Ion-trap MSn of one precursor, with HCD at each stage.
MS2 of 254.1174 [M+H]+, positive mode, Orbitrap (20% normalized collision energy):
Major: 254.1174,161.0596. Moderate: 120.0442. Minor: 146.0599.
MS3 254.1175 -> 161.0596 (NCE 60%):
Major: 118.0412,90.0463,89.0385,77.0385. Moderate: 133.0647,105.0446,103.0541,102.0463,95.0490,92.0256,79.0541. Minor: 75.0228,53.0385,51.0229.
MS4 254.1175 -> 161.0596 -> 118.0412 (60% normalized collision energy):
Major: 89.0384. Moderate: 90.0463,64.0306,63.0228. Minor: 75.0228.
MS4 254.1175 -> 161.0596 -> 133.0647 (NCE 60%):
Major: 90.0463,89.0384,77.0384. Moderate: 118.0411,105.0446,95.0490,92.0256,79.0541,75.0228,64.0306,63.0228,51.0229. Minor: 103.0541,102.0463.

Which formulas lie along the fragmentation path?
C16H16NO2+ -(C6H7N)-> C10H9O2+ -(C2H3O)-> C8H6O+
C16H16NO2+ -(C6H7N)-> C10H9O2+ -(CO)-> C9H9O+
1. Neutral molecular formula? C16H15NO2
2. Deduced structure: COc1ccc(C=CC(=O)c2ccc(N)cc2)cc1
